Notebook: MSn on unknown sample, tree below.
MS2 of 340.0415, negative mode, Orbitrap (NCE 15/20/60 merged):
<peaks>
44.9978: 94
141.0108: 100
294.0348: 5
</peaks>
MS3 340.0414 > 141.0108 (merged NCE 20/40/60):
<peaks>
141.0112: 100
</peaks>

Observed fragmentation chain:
C15H15ClNO4S- -(C8H9NO3S)-> C7H6ClO-
Precursor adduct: [M+HCOO]-
State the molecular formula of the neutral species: C14H14ClNO2S
In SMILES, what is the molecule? c1(C)cc(Cl)ccc1OCCNC(=O)c1cccs1
